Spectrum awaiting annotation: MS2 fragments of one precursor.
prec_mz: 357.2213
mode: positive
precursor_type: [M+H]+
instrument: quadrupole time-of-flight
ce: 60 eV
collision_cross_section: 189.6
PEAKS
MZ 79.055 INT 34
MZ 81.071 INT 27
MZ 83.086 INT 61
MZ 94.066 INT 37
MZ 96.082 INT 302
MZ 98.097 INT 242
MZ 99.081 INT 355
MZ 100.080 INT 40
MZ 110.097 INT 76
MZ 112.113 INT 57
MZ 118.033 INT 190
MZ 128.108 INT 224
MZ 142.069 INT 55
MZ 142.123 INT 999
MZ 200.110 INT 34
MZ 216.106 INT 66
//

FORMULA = C18H32N2O3S
RDBE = 4
SMILES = COC1CN(C(=O)CSCC(=O)N(C)C2CCCCC2)CCC1C
